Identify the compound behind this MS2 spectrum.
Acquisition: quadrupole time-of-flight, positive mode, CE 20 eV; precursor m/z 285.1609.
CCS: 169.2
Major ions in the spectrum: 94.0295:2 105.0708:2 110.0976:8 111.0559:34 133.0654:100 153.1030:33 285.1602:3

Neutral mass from [M+H]+: 285.1609 - 1.0073 = 284.1536 Da.
Formula: C17H20N2O2, +4.0 ppm, RDBE 9 (one of 23 candidates at 10 ppm).
Proposed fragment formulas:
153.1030 C8H13N2O+, loss of C9H8O
133.0654 C9H9O+, loss of C8H12N2O
111.0559 C5H7N2O+, loss of C12H14O
110.0976 C7H12N+, loss of C10H9NO2
Fragment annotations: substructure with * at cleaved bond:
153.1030 *NC(=O)c1cccn1C(C)C
133.0654 *C1CCc2c(O)cccc21
111.0559 *NC(=O)c1cccn1*
110.0976 *c1cccn1C(C)C
Correct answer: CC(C)n1cccc1C(=O)NC1CCc2c(O)cccc21 with formula C17H20N2O2
